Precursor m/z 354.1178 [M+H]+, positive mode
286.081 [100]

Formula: C18H16FN5S
Groups: benzene ring; thiophene; imidazole; pyrimidine; aryl fluoride
Smiles: Fc1ccc(-c2csc3ncnc(NCCCn4ccnc4)c23)cc1
Instrument: Orbitrap ID-X
Collision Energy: NCE 20
